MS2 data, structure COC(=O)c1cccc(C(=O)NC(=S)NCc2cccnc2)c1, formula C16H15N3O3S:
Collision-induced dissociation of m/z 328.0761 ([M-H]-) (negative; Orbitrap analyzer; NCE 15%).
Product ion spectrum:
57.975 = 0.23;
149.018 = 0.55;
178.051 = 1.00;
269.094 = 0.27;
294.089 = 0.09;
328.077 = 0.32
